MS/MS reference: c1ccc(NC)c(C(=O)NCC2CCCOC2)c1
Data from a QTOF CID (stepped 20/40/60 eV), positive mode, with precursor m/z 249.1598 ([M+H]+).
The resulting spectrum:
mass	int	ion
77.0393	123	C6H5+
79.0550	49	C6H7+
91.0550	87	C7H7+
106.0658	133	C7H8N+
116.0500	141	C8H6N+
134.0611	1000	C8H8NO+
249.1611	68	C14H21N2O2+
Ion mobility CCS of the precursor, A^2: 157.5
